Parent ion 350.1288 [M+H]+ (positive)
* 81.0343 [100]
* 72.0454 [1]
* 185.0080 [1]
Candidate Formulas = C15H17ClFN7 (-0.8 ppm), C15H19N5O3S (+1.9 ppm), C10H17F2N9OS (-8.5 ppm), C13H18F3N5OS (+8.9 ppm); 79 CHNOPSFCl formulas within 10 ppm
Formula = C15H19N5O3S
Groups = amide; imide; urea; thioether; furan
Smiles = CNC(=O)NC(=O)CCSc1nnc(C2CC2)n1Cc1ccco1
Instrument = Bruker timsTOF Pro 2
Collision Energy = 40 eV
Ccs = 174.3
